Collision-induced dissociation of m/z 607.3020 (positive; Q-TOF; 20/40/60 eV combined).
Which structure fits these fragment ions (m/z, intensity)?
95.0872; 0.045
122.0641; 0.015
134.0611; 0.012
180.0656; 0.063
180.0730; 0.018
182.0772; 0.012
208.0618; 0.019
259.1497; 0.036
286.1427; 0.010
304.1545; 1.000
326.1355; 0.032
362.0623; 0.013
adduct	[2M+H]+
formula	C17H21NO4
smiles	Cc1cc(OCC(=O)O)ccc1NC(=O)C1CCC=CCC1
name	2-[4-(cyclohept-4-ene-1-amido)-3-methylphenoxy]acetic acid
